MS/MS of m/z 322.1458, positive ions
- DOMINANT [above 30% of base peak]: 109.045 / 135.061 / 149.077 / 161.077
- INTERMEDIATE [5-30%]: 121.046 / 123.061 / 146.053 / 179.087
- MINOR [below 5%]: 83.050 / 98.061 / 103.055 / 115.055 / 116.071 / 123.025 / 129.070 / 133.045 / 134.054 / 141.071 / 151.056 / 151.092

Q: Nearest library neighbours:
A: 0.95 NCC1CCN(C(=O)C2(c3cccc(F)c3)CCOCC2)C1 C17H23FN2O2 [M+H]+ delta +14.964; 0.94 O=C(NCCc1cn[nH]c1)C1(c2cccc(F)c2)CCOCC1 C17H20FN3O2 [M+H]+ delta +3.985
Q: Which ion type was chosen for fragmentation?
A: [M+H]+
Q: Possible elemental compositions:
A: C10H17F6N5 (-0.9 ppm), C18H16FN5 (-1.4 ppm), C17H20FNO4 (+2.8 ppm), C17H23NO3S (-4.2 ppm); 34 CHNOPSFCl formulas within 10 ppm
Q: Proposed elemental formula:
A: C17H20FNO4
Q: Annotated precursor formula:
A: C17H21FNO4+
Q: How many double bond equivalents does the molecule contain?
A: 8
Q: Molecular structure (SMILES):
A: O=C(O)C1CCN(C(=O)C2(c3cccc(F)c3)CCOCC2)C1
Q: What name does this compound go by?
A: 1-[4-(3-fluorophenyl)oxane-4-carbonyl]pyrrolidine-3-carboxylic acid
Q: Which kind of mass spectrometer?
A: Bruker timsTOF Pro 2
Q: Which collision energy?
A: 40 eV
Q: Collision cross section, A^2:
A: 166.3
